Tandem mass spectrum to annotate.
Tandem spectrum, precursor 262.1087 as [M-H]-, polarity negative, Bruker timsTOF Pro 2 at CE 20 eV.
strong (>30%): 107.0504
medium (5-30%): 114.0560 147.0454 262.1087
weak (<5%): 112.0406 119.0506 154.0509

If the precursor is [M-H]-, then M = 262.1087 + 1.0073 = 263.1160 Da.
A 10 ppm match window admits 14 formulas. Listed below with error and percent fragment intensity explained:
C14H17NO4 +0.8 ppm, 100%
C8H18N5O3P +4.8 ppm, 100%
C7H14FN7O3 +6.7 ppm, 100%
Rather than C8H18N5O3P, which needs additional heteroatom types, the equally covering C14H17NO4 is selected (+0.8 ppm, RDBE 7).
Key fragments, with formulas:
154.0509 C7H8NO3-, loss of C7H8O
147.0454 C9H7O2-, loss of C5H9NO2
114.0560 C5H8NO2-, loss of C9H8O2
107.0504 C7H7O-, loss of C7H9NO3
Output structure Cc1ccc(OCC(=O)N2CCCC2C(=O)O)cc1, formula C14H17NO4.
